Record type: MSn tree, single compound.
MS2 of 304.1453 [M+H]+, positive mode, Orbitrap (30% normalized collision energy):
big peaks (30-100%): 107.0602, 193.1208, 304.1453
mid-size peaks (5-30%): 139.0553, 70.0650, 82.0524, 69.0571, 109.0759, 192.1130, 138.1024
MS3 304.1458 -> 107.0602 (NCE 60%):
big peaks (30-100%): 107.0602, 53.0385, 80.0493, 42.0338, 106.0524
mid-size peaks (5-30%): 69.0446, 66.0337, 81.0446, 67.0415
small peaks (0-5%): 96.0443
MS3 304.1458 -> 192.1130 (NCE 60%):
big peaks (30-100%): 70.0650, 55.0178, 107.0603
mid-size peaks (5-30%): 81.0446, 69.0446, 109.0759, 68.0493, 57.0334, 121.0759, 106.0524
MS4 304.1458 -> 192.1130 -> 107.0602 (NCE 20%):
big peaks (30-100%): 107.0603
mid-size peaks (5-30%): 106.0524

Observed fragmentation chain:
C16H19FN3O2+ -(C10H12FNO2)-> C6H7N2+
C16H19FN3O2+ -(C6H5FO)-> C10H14N3O+ -(C4H7NO)-> C6H7N2+
Q: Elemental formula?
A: C16H18FN3O2
Q: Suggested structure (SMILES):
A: CC(Oc1ccccc1F)C(=O)N1CC(Cn2ccnc2)C1
